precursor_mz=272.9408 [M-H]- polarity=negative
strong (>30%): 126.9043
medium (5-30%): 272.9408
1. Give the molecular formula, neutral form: C9H7IO2
2. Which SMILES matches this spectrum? O=C(O)C12C3C4C1C1C2C3C41I
3. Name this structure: 4-iodocubane-1-carboxylic acid
4. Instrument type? Orbitrap ID-X
5. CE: NCE 30%
